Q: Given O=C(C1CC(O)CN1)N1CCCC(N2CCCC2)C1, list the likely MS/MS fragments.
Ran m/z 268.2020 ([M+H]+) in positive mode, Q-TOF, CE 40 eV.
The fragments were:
68.0505=11 <C4H6N+>
72.0821=5 <C4H10N+>
84.0817=80 <C5H10N+>
86.0608=100 <C4H8NO+>
112.0761=27 <C6H10NO+>
143.0827=3 <C6H11N2O2+>
155.1554=10 <C9H19N2+>
197.1281=2 <C10H17N2O2+>
CCS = 155.8
